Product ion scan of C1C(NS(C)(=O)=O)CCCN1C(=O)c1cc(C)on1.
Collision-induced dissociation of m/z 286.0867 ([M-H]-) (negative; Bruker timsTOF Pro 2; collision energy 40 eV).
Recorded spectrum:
HIGH (over 30%) at m/z 82.030 [C4H4NO-].
MID (5 to 30%) at m/z 93.996 [CH4NO2S-], 177.071 [C6H13N2O2S-], 177.075.
LOW (up to 5%) at m/z 63.963 [O2S-], 78.985 [CH3O2S-].
CCS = 161.0
